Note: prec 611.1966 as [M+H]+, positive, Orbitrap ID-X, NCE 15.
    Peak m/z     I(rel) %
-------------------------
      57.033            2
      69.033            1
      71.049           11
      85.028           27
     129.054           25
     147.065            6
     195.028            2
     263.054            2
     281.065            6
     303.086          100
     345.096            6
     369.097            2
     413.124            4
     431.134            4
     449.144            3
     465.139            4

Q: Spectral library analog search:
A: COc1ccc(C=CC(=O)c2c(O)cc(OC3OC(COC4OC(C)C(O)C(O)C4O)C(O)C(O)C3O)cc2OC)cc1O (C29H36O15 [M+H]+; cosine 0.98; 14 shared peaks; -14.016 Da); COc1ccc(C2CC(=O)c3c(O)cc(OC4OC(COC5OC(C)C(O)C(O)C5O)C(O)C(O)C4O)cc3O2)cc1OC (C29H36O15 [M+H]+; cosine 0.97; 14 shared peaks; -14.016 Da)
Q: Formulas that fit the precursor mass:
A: C28H34O15 (-0.7 ppm), C22H33ClF2N8O6S (-1.2 ppm), C20H30Cl2F6N10O (+1.3 ppm), C28H38Cl2F2O8 (-3.0 ppm), C33H30F4N2O3S (-3.3 ppm); 448 CHNOPSFCl formulas within 5 ppm
Q: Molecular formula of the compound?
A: C28H34O15
Q: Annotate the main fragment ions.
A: 303.086 C16H15O6+; 147.065 C6H11O4+; 129.054 C6H9O3+; 85.028 C4H5O2+; 71.049 C4H7O+
Q: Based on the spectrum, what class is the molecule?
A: Flavonoids / Flavonoid glycosides
Q: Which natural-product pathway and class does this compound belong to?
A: Shikimates and Phenylpropanoids > Flavonoids > Flavanones
Q: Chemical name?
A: hesperidin
Q: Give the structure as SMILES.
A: COc1ccc(C2CC(=O)c3c(O)cc(OC4OC(COC5OC(C)C(O)C(O)C5O)C(O)C(O)C4O)cc3O2)cc1O
Q: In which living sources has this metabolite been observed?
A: Citrus reticulata, Citrus deliciosa, Citrus unshiu, among others
